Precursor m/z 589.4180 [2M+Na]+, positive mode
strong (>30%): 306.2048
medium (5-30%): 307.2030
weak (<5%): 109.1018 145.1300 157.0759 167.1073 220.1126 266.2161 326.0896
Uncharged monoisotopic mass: 283.2147. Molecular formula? C16H29NO3. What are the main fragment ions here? 306.2048 C16H29NNaO3+, 109.1018 C8H13+. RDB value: 3. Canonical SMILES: O1CCC(C(C)C(=O)NCC2(C)CCCCC2O)CC1. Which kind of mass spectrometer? Bruker timsTOF Pro 2. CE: 60 eV. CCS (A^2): 231.5.
